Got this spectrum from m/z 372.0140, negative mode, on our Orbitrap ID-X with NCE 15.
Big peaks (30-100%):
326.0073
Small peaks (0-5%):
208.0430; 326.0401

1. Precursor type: [M+HCOO]-
2. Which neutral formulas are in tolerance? C8H13ClF3NO5S (+0.9 ppm), C14H14ClNO2S2 (+1.1 ppm), C11H10Cl2F3N3O (+1.5 ppm), C17H4F3NO3 (+4.5 ppm); 44 CHNOPSFCl formulas within 5 ppm
3. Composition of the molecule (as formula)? C14H14ClNO2S2
4. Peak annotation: 326.0073 C14H13ClNO2S2-, 208.0430 C10H10NO2S-
5. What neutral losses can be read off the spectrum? CH2O2 (formic acid from the adduct) to 326.0073
6. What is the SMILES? s1c(Cl)ccc1C(=O)NCC1(O)CCCc2sccc21
